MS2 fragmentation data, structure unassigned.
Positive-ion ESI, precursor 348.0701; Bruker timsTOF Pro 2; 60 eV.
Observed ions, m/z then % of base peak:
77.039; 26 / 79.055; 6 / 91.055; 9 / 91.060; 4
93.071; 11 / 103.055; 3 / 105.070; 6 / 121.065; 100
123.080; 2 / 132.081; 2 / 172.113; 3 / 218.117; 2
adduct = [M+Na]+
formula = C15H19NO3S2
smiles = Cc1ccc(CNS(=O)(=O)c2ccsc2)c(OC(C)C)c1
